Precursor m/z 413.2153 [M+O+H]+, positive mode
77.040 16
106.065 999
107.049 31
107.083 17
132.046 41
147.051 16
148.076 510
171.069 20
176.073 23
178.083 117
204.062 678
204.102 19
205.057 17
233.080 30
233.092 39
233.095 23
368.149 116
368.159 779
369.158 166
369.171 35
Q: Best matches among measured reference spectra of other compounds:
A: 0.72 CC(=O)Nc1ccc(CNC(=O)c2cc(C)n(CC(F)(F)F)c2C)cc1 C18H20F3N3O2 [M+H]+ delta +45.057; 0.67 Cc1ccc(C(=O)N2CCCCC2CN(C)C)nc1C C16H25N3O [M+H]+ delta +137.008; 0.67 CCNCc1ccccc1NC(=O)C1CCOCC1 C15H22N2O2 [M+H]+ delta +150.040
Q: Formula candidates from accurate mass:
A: C20H27F3N4O (-1.5 ppm), C17H28N6O5 (+2.5 ppm), C22H30F2O4 (+4.8 ppm), C17H33FN2O5S (+9.3 ppm); 69 CHNOPSFCl formulas within 10 ppm
Q: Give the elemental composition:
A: C20H27F3N4O
Q: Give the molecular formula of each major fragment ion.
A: 178.083 C8H11F3N+, 107.049 C7H7O+, 106.065 C7H8N+
Q: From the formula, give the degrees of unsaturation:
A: 8
Q: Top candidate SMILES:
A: CC(C)CN(CC(F)(F)F)C(=O)CN1CCCN(c2ccccc2C#N)CC1
Q: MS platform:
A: Bruker timsTOF Pro 2
Q: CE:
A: stepped 20/40/60 eV
Q: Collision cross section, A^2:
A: 195.3
